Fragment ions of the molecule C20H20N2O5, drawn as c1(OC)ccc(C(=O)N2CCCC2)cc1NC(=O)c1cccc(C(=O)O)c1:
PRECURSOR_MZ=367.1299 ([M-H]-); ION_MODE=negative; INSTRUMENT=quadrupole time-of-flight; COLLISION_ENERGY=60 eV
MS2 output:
strong (>30%): 133.0176 193.0535 209.0497 211.0652 231.0751 231.0799 279.1150 307.1082
Collision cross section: 206.4
